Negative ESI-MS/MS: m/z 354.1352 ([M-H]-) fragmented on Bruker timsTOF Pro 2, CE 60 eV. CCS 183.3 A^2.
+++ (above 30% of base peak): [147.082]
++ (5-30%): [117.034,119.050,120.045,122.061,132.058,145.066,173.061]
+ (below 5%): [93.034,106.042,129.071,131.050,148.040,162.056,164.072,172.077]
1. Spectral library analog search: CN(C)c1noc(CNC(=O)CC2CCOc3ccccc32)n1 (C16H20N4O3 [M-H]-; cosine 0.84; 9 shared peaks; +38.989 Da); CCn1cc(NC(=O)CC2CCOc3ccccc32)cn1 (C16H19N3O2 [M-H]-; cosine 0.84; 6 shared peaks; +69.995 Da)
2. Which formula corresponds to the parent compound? C20H21NO5
3. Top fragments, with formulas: 147.082 C10H11O-, 145.066 C10H9O-, 132.058 C9H8O-
4. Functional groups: carboxylic acid, amide, benzene ring
5. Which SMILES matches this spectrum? c12ccccc1OCCC2CC(=O)NCc1cccc(OCC(=O)O)c1
